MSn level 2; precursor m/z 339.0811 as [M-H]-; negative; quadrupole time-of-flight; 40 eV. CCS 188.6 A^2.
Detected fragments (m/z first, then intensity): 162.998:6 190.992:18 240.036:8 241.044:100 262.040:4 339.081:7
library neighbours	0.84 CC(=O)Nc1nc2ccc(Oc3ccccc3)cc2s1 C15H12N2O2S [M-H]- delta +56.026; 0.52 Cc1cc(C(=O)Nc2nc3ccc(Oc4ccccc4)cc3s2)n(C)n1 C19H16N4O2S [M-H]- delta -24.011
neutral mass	340.0882
candidate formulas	C18H16N2O3S (+0.6 ppm), C11H22ClN4O2PS (-1.7 ppm), C10H15ClF2N6O3 (+6.3 ppm), C7H17Cl2F3N8 (-6.3 ppm); 94 CHNOPSFCl formulas within 10 ppm
formula	C18H16N2O3S
precursor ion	C18H15N2O3S-
fragments	241.044 C13H9N2OS-; 240.036 C13H8N2OS-; 190.992 C8H3N2O2S-
smiles	O=C(Nc1nc2ccc(Oc3ccccc3)cc2s1)C1CCCO1
name	N-(6-phenoxy-1,3-benzothiazol-2-yl)oxolane-2-carboxamide
